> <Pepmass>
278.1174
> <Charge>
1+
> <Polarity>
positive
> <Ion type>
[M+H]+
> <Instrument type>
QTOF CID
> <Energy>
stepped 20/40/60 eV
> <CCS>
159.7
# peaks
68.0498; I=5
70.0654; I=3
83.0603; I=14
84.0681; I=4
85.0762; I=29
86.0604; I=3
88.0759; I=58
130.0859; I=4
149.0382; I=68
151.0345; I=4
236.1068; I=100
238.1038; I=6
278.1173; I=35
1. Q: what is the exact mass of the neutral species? 277.1096
2. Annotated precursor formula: C10H20N3O4S+
3. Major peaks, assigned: 236.1068 C8H18N3O3S+; 149.0382 C4H9N2O2S+; 88.0759 C4H10NO+
4. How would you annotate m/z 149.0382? C4H9N2O2S+
5. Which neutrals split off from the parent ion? C2H2O (ketene) to 236.1068
6. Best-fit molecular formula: C10H19N3O4S
7. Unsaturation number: 3
8. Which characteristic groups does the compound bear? amide, sulfonamide, piperazine, morpholine
9. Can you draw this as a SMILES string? CC(=O)N1CCN(S(=O)(=O)N2CCOCC2)CC1
